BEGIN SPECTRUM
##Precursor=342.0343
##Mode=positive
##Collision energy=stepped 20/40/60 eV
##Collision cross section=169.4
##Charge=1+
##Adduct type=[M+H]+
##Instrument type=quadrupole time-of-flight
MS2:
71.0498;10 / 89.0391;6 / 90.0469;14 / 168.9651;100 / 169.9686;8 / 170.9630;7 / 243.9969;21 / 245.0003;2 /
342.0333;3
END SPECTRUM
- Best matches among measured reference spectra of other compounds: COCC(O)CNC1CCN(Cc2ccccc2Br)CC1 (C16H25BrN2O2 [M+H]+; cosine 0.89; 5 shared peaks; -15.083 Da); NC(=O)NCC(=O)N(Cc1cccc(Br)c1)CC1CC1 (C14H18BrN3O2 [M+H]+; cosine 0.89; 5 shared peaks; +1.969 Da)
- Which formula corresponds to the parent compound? C14H16BrNO4
- MS2 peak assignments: 243.9969 C9H11BrNO2+; 168.9651 C7H6Br+; 90.0469 C7H6+
- Translate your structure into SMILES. O=C(O)CN(Cc1cccc(Br)c1)C(=O)C1CCCO1
